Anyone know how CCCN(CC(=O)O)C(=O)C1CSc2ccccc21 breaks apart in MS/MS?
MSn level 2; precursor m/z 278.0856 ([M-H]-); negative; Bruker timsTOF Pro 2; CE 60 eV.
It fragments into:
mass/charge intensity % Annotation
===================================
203.050     4.4
163.024     4.2         C9H7OS-
163.019     11.1
149.043     2.4
135.033     17.0        C7H5NO2-
135.027     100.0       C8H7S-
133.012     51.6        C8H5S-
116.071     54.6        C5H10NO2-
CCS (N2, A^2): 167.0
